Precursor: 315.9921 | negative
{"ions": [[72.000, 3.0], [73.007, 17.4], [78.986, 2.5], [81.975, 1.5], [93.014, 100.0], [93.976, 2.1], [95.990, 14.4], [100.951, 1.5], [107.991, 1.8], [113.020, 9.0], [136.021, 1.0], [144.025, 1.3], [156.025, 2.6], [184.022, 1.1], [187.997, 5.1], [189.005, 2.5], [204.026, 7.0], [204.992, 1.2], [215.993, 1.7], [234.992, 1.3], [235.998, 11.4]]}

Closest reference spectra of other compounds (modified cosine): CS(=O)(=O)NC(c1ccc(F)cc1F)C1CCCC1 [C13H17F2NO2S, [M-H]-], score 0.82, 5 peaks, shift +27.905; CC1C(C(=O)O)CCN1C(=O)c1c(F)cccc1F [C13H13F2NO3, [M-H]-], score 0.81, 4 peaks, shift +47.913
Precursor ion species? [M-H]-
Formula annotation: C12H9F2NO3S2
Neutral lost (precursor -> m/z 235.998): CH4O2S
Compute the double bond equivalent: 8
Top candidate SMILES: CS(=O)(=O)c1ccsc1NC(=O)c1ccc(F)cc1F
Which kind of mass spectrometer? Bruker timsTOF Pro 2
Which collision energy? 60 eV
Collision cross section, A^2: 172.8
